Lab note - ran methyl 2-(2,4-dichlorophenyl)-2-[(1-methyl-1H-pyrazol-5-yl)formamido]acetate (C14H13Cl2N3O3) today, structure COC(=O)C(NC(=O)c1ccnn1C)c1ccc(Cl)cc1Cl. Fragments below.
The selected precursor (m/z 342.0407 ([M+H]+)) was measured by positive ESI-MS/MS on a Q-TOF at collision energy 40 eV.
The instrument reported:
	83.0606: I = 15.0
	109.0400: I = 100.0
	188.9869: I = 16.1
	199.9668: I = 61.1
	232.0266: I = 8.5
	246.0428: I = 22.5
	247.0502: I = 13.3
	282.0196: I = 41.3
Ion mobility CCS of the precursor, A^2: 181.9
